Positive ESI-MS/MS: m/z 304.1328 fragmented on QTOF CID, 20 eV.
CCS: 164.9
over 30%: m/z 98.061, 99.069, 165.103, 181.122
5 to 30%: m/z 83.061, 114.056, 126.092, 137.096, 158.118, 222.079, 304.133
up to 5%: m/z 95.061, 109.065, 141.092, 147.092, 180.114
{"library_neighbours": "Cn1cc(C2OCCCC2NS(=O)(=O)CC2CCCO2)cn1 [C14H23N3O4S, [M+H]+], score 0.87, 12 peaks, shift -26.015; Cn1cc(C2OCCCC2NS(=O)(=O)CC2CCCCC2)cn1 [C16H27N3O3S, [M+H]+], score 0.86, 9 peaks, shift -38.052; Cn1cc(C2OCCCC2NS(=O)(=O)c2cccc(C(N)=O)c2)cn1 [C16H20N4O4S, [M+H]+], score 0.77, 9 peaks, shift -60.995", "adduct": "[M+H]+", "candidate_formulas": "C12H21N3O4S (+0.8 ppm), C9H22FN3O5S (-3.0 ppm), C14H23Cl2N3 (-4.6 ppm), C9H20ClF2N5O2 (-6.1 ppm); 40 CHNOPSFCl formulas within 10 ppm", "formula": "C12H21N3O4S", "fragments": "165.103 C9H13N2O+, 99.069 C5H9NO+, 98.061 C5H8NO+", "groups": "methoxy, sulfonamide, pyrazole", "smiles": "COCCS(=O)(=O)NC1CCCOC1c1cnn(C)c1"}
